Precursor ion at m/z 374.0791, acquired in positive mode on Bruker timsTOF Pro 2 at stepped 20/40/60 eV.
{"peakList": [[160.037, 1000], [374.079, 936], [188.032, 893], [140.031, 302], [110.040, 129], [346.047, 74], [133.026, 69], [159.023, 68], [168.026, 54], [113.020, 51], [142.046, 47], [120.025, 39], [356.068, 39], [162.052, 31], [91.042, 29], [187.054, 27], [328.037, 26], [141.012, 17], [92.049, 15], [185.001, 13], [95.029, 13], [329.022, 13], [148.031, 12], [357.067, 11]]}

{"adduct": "[M+H]+", "formula": "C15H14F3N3O3S", "precursor_ion": "C15H15F3N3O3S+", "fragments": "346.047 C13H11F3N3O3S+; 188.032 C8H5F3NO+; 168.026 C8H4F2NO+; 160.037 C7H5F3N+; 140.031 C7H4F2N+", "rdbe": "9", "name": "ethyl 4-methyl-2-[2-methyl-6-(trifluoromethyl)pyridine-3-amido]-1,3-thiazole-5-carboxylate", "smiles": "CCOC(=O)c1sc(NC(=O)c2ccc(C(F)(F)F)nc2C)nc1C"}
